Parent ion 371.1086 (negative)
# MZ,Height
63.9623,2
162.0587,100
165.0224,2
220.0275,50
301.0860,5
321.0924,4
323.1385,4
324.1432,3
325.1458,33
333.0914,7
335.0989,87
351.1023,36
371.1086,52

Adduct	[M-H]-
Neutral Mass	372.1165
Candidate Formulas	C16H19ClF2N4O2 (-1.6 ppm), C14H23F2O7P (+2.5 ppm), C12H20F3N4O4P (-4.2 ppm); 61 CHNOPSFCl formulas within 5 ppm
Formula	C16H19ClF2N4O2
Instrument	Orbitrap ID-X
Collision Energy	NCE 20
